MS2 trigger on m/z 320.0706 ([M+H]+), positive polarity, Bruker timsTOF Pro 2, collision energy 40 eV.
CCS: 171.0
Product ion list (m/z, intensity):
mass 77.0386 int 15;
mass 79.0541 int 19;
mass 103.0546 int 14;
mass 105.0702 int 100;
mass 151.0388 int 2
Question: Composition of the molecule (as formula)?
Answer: C14H13N3O4S
Question: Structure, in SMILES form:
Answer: Cc1ccc(C)c(S(=O)(=O)Nc2nnc(-c3ccco3)o2)c1
